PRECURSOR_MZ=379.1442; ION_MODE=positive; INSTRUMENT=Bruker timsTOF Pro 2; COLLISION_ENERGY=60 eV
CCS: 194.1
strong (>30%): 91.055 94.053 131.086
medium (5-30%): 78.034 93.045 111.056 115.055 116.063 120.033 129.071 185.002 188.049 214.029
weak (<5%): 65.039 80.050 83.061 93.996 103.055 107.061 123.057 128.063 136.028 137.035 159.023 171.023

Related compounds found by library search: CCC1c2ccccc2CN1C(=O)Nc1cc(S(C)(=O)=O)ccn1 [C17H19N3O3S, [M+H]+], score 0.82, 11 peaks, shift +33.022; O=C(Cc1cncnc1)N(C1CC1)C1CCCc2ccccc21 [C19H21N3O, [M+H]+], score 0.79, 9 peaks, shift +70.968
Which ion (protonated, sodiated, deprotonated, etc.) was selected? [M+H]+
Which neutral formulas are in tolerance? C17H22N4O4S (+2.0 ppm), C14H20F6N2O3 (-2.3 ppm), C15H19FN8OS (-4.6 ppm), C10H22F3N6O4P (-6.1 ppm), C19H26ClF3S (-7.0 ppm); 124 CHNOPSFCl formulas within 10 ppm
Best-fit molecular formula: C17H22N4O4S
Give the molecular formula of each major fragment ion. 131.086 C10H11+, 94.053 C5H6N2+, 91.055 C7H7+
If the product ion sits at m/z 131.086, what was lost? C7H12N4O4S
Suggested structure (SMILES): O=S(=O)(NC)c1ccc(NC(=O)NC(CCCO)c2ccccc2)nc1
Name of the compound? 1-(4-hydroxy-1-phenylbutyl)-3-[5-(methylsulfamoyl)pyridin-2-yl]urea
